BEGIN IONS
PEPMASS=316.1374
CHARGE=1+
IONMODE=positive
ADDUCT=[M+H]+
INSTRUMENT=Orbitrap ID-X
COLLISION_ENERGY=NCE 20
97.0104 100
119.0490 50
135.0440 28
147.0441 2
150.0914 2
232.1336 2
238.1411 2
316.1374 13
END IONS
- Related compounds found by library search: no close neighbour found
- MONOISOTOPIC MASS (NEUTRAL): 315.1293
- What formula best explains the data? C18H21NO2S
- Precursor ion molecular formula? C18H22NO2S+
- What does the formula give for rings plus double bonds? 9
- Best-matching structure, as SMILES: Cc1ccccc1C(=O)N(Cc1cccs1)C1CCOCC1
